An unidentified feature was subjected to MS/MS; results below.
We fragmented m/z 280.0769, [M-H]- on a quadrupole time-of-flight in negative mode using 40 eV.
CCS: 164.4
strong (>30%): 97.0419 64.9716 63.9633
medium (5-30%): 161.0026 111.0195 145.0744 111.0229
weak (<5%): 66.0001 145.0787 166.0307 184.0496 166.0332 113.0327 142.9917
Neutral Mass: 281.0834
Precursor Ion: C12H14N3O3S-
Fragments: 97.0419 C4H5N2O-; 64.9716 HO2S-; 63.9633 O2S-
Formula: C12H15N3O3S
Rdbe: 7
Groups: sulfonamide; benzene ring
Smiles: Cc1ccc(CNS(=O)(=O)c2c(N)noc2C)cc1
Name: 3-amino-5-methyl-N-[(4-methylphenyl)methyl]-1,2-oxazole-4-sulfonamide
